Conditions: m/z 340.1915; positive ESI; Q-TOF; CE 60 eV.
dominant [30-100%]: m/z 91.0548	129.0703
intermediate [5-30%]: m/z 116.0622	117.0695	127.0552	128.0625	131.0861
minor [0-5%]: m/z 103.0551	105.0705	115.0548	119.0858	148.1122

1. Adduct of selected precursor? [M+H]+
2. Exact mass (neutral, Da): 339.1834
3. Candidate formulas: C21H25NO3 (+2.3 ppm), C15H27F2NO5 (-4.4 ppm), C16H31F2NS2 (-7.0 ppm), C14H30FN3OS2 (+8.2 ppm); 31 CHNOPSFCl formulas within 10 ppm
4. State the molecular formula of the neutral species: C21H25NO3
5. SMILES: CC(NC(=O)C1(O)CCc2ccccc2C1)C(O)Cc1ccccc1
